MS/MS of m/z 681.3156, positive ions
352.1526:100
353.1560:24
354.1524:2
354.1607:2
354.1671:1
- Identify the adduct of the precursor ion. [2M+Na]+
- Neutral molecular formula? C19H23NO4
- Assigned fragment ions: 352.1526 C19H23NNaO4+
- Which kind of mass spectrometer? Bruker timsTOF Pro 2
- Collision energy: 20/40/60 eV combined
- CCS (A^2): 250.2
